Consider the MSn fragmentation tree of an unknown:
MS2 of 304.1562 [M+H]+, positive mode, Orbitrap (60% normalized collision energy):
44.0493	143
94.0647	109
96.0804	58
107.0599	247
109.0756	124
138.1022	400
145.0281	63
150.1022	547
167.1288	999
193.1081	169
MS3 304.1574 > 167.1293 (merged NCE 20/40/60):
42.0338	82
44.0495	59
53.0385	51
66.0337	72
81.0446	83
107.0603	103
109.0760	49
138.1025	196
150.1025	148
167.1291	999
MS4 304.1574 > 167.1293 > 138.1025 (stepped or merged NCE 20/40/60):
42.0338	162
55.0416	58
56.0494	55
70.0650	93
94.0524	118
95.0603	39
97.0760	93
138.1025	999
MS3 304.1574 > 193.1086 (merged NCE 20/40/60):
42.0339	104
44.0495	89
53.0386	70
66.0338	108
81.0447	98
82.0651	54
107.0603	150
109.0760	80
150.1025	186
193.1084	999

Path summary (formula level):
C15H19FN5O+ -(C7H4FNO)-> C8H15N4+ -(CH3N)-> C7H12N3+
C15H19FN5O+ -(C6H6FN)-> C9H13N4O+
Formula: C15H18FN5O
Smiles: CN(C)c1cc(C)nc(CNC(=O)Nc2ccccc2F)n1
